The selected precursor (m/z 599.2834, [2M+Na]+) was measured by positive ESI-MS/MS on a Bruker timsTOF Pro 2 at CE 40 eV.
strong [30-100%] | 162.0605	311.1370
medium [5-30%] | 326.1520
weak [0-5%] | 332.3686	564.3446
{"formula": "C16H20N2O3", "fragments": "311.1370 C16H20N2NaO3+"}
